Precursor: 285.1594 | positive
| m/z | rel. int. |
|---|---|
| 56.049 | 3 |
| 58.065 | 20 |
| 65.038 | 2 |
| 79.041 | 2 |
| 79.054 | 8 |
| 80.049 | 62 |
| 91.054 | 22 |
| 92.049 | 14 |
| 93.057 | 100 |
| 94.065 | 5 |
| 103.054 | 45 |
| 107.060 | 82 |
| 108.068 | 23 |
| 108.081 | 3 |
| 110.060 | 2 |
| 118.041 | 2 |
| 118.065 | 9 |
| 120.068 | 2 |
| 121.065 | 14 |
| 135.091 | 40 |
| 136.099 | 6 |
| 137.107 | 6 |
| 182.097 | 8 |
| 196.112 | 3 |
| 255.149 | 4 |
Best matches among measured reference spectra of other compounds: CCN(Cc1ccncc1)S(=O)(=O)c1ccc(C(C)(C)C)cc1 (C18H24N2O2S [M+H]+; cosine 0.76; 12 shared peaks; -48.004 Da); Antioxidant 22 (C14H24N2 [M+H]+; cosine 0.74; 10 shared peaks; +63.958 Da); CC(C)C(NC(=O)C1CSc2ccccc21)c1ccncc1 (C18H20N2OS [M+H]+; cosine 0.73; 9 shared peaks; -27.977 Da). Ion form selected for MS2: [M+H]+. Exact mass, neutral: 284.1525. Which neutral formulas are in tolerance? C14H24ClF3 (+0.9 ppm), C17H20N2O2 (-1.2 ppm), C8H22FN6O2P (-1.6 ppm), C10H20N8S (-3.7 ppm), C10H17FN8O (+4.2 ppm); 12 CHNOPSFCl formulas within 5 ppm. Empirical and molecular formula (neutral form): C17H20N2O2. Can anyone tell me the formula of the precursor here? C17H21N2O2+. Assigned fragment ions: 135.091 C8H11N2+, 108.068 C6H8N2+, 107.060 C6H7N2+, 103.054 C8H7+, 93.057 C6H7N+, 91.054 C7H7+, 80.049 C5H6N+, 58.065 C3H8N+. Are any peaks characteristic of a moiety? 91.054 = benzyl/tropylium. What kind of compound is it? Benzene and substituted derivatives / Phenylacetamides. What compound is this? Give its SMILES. CCN(Cc1ccncc1)C(=O)C(CO)c1ccccc1. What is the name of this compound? tropicamide. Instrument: Orbitrap ID-X. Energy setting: 60% (normalized).
